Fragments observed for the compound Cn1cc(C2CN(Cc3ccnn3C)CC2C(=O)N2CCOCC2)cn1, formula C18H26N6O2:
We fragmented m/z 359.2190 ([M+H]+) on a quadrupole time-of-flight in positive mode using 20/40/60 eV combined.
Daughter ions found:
# over 30%
95.0609,359.2195
# 5 to 30%
148.0875,263.1505
# up to 5%
272.1513,277.1665
